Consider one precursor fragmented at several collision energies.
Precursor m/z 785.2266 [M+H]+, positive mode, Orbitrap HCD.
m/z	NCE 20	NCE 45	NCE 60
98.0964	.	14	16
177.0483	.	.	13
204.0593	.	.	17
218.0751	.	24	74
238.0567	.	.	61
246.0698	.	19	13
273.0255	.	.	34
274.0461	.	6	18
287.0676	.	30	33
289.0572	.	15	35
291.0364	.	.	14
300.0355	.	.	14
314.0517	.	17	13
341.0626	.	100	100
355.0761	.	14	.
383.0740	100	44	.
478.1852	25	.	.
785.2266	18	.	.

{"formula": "C38H37ClN8O7S", "smiles": "Cc1sc2c(c1C)C(c1ccc(Cl)cc1)=NC(CC(=O)NCCCCNC(=O)COc1cccc3c1C(=O)N(C1CCC(=O)NC1=O)C3=O)c1nnc(C)n1-2", "name": "dBET1"}
